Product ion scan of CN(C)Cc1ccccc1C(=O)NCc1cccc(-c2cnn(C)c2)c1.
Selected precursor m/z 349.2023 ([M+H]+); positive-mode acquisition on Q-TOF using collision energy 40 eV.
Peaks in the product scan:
large: [119.0495, 162.0920, 171.0924]
medium: [91.0542]
small: [103.0544, 130.0657, 144.0810, 155.0606]
